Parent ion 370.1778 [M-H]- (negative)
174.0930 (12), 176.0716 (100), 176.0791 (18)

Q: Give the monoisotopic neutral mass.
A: 371.1845
Q: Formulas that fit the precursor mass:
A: C20H25N3O4 (+1.5 ppm), C20H25F4NO (-5.8 ppm), C16H35ClNO2PS (+9.7 ppm); 60 CHNOPSFCl formulas within 10 ppm
Q: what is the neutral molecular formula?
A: C20H25N3O4
Q: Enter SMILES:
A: CC(C)(C)c1noc(CCCC(=O)N2Cc3ccccc3CC2C(=O)O)n1
Q: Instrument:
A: Bruker timsTOF Pro 2
Q: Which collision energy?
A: 40 eV
Q: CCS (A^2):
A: 200.1
